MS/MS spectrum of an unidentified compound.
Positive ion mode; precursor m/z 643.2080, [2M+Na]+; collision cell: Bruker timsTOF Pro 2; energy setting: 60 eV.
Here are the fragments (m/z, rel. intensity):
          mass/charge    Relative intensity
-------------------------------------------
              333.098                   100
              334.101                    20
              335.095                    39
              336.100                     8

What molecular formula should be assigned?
C15H19ClN2O3
Output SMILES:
C1CC(O)CCC1C(=O)Nc1ccc(Cl)c(NC(C)=O)c1
